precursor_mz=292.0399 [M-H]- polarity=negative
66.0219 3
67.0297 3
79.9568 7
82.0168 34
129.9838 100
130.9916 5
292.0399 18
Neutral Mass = 293.0470
Formula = C12H11N3O4S
Precursor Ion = C12H10N3O4S-
Fragments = 130.9916 C3H3N2O2S-, 129.9838 C3H2N2O2S-, 79.9568 O3S-, 67.0297 C3H3N2-, 66.0219 C3H2N2-
Smiles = O=C(O)c1ccc2c(c1)CCN2S(=O)(=O)c1cnc[nH]1
Instrument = Orbitrap ID-X
Collision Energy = 30% (normalized)
